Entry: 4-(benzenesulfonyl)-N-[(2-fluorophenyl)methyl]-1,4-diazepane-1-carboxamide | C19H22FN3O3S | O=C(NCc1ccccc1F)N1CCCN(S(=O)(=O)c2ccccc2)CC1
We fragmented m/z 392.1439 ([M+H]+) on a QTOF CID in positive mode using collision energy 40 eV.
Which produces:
70.066/3,77.039/14,85.076/3,99.092/23,109.046/9,125.072/3,126.080/8,141.001/23,170.028/3,184.044/4,198.059/6,213.070/11,239.049/7,241.101/100,243.098/6,267.081/5
CCS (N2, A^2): 183.8
